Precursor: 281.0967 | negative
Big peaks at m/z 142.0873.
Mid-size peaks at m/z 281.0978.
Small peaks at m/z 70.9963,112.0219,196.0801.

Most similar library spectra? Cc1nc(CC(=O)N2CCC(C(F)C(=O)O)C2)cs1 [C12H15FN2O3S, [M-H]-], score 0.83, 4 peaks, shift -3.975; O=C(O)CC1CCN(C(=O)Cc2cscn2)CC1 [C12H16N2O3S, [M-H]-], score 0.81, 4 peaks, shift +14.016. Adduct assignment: [M-H]-. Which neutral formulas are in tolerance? C13H18N2O3S (+0.6 ppm), C11H23O4PS (-5.3 ppm), C9H17F2N4O2P (-6.2 ppm), C13H18F4S (-9.1 ppm), C11H17F3N2OS (+9.2 ppm); 33 CHNOPSFCl formulas within 10 ppm. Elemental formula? C13H18N2O3S. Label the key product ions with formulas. 196.0801 C10H14NOS-, 142.0873 C7H12NO2-. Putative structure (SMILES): Cc1nc(CC(=O)N2CCC(C(=O)O)CC2C)cs1. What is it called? rac-(2R,4R)-2-methyl-1-[2-(2-methyl-1,3-thiazol-4-yl)acetyl]piperidine-4-carboxylic acid. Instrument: Bruker timsTOF Pro 2. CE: stepped 20/40/60 eV. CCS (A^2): 174.0.
